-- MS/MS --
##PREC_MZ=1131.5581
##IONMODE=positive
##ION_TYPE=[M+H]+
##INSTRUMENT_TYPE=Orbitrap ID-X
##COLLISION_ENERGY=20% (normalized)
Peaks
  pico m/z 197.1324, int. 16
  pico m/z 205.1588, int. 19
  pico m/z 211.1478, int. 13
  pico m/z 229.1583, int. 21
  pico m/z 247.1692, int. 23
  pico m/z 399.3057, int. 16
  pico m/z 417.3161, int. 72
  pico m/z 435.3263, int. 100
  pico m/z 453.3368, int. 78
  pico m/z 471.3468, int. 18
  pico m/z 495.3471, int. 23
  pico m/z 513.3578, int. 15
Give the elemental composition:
C55H86O24
Proposed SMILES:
CC=C(C)C(=O)OC1C(O)C2(COC(C)=O)C(O)CC3(C)C(=CCC4C5(C)CCC(OC6OC(C(=O)O)C(OC7OC(CO)C(O)C(O)C7O)C(O)C6OC6OC(CO)C(O)C(O)C6O)C(C)(CO)C5CCC43C)C2CC1(C)C
